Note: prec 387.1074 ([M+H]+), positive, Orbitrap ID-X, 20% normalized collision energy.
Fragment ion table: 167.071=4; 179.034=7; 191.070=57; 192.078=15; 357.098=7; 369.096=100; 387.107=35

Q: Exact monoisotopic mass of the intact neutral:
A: 386.1002
Q: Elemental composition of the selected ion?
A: C20H19O8+
Q: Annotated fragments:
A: 369.096 C20H17O7+, 357.098 C19H17O7+, 192.078 C11H12O3+, 191.070 C11H11O3+, 179.034 C9H7O4+
Q: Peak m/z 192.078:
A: C11H12O3+
Q: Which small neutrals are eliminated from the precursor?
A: H2O (water) to 369.096; CH2O (formaldehyde) to 357.098
Q: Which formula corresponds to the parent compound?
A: C20H18O8
Q: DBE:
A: 12
Q: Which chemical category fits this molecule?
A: Coumarinolignans
Q: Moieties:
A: phenol, alcohol, methoxy, benzene ring
Q: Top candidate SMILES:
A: COc1cc(C2Oc3cc4oc(=O)ccc4cc3OC2CO)cc(OC)c1O
Q: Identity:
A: Moluccanin
